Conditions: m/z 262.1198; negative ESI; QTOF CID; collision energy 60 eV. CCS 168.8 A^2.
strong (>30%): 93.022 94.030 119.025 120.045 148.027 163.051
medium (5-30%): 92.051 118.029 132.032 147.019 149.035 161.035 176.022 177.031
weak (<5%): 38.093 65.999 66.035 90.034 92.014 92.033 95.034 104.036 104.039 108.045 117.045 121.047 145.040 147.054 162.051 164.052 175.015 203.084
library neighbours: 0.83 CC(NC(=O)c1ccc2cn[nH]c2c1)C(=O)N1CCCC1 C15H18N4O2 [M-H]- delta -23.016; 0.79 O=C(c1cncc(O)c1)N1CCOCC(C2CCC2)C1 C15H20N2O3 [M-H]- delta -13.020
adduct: [M-H]-
neutral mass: 263.1270
formula: C13H17N3O3
precursor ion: C13H16N3O3-
fragments: 163.051 C8H7N2O2-, 148.027 C7H4N2O2-, 119.025 C6H3N2O-, 94.030 C5H4NO-, 93.022 C5H3NO-
smiles: CC(NC(=O)c1cncc(O)c1)C(=O)N1CCCC1
name: 5-hydroxy-N-[(2S)-1-oxo-1-(pyrrolidin-1-yl)propan-2-yl]pyridine-3-carboxamide
